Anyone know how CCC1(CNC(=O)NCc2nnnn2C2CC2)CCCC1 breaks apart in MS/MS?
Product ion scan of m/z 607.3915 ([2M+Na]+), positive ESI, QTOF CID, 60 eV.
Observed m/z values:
mz           rel_int      annotation
======================================
177.099      0.02         C8H14N2NaO+
188.052      0.03         C6H7N5NaO+
205.131      0.06         C10H18N2NaO+
232.142      0.48
315.191      1.00         C14H24N6NaO+
